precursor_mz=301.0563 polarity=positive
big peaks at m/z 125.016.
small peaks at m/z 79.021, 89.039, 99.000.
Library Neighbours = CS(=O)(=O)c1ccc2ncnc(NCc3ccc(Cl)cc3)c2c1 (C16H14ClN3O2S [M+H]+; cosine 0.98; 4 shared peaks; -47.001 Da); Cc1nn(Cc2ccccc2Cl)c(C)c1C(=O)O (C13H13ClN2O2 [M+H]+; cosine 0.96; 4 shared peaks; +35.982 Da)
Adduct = [M+H]+
Candidate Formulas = C10H12ClF3N2O3 (+0.6 ppm), C16H13ClN2S (+0.8 ppm), C11H10F2N4O2S (-0.8 ppm), C8H9ClN8O3 (+1.4 ppm), C8H17ClN4O2S2 (+2.9 ppm); 31 CHNOPSFCl formulas within 5 ppm
Formula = C16H13ClN2S
Fragments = 125.016 C7H6Cl+
Diagnostic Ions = 125.016 = chlorobenzyl
Groups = thioether, benzene ring, pyrimidine, aryl chloride
Name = 4-chlorobenzyl 4-methyl-2-quinazolinyl sulfide
Smiles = Cc1nc(SCc2ccc(Cl)cc2)nc2ccccc12
Instrument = Orbitrap ID-X
Collision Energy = NCE 60%
